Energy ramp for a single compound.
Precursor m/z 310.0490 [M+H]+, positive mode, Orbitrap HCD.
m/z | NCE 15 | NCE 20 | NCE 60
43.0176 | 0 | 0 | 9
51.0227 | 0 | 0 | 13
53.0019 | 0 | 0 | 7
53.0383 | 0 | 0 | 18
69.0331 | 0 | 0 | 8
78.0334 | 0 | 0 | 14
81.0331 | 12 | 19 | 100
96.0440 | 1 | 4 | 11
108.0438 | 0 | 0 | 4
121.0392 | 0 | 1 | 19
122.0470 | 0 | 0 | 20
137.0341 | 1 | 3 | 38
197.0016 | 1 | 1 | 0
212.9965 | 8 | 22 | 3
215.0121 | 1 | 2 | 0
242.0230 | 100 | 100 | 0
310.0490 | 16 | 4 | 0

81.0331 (C5H5O+) becomes the base peak at high energy, while 242.0230 (C8H8N3O4S+) holds that role at low energy.
Suggest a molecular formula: C12H11N3O5S
Structure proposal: Cc1nnc(-c2ccc(S(=O)(=O)NCc3ccco3)o2)o1
Substance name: N-[(FURAN-2-YL)METHYL]-5-(5-METHYL-1,3,4-OXADIAZOL-2-YL)FURAN-2-SULFONAMIDE
